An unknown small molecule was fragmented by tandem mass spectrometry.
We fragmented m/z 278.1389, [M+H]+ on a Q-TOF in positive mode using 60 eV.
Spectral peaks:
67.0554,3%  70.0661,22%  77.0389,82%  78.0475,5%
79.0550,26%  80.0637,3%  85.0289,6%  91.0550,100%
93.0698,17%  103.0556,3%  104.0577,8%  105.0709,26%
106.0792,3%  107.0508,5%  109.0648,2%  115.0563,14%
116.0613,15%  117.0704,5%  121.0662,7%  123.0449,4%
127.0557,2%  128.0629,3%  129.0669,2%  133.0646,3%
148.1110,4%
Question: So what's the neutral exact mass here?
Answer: 277.1314
Question: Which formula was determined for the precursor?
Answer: C15H20NO4+
Question: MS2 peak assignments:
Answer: 116.0613 C9H8+; 115.0563 C9H7+; 105.0709 C8H9+; 93.0698 C7H9+; 91.0550 C7H7+; 79.0550 C6H7+; 77.0389 C6H5+; 70.0661 C4H8N+
Question: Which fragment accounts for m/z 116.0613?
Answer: C9H8+
Question: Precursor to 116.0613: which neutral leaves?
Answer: C6H12NO4
Question: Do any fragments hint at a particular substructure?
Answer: 70.0661 = pyrrolinium (proline/pyrrolidine immonium)
Question: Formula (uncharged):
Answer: C15H19NO4
Question: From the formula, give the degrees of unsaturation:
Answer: 7
Question: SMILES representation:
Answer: CCc1ccc(C2CCCN2C(=O)C2CC2C(=O)O)o1
Question: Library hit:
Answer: 2-[2-(5-ethylfuran-2-yl)pyrrolidine-1-carbonyl]cyclopropane-1-carboxylic acid
